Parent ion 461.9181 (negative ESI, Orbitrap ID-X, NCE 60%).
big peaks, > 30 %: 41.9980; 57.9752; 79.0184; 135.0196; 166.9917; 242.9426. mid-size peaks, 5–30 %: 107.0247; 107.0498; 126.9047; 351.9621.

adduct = [M+Cl]-
formula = C14H10IN3O3S
precursor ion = C14H10ClIN3O3S-
groups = amide; thioether; benzene ring; furan
smiles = O=C(CSc1nnc(-c2ccco2)o1)Nc1ccc(I)cc1
